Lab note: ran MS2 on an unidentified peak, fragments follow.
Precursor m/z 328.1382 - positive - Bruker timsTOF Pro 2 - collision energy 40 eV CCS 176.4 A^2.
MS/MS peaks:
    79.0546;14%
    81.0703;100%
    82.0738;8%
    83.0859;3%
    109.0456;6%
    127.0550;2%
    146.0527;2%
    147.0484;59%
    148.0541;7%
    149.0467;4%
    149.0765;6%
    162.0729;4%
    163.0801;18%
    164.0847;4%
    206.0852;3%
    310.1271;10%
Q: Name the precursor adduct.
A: [M+H]+
Q: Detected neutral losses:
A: H2O (water) to 310.1271
Q: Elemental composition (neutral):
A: C16H22FNO3S
Q: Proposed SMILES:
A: O=S1(=O)CCC(CN2CC(O)CC2c2ccc(F)cc2)CC1
Q: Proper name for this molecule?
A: 4-{[2-(4-fluorophenyl)-4-hydroxypyrrolidin-1-yl]methyl}-1lambda6-thiane-1,1-dione
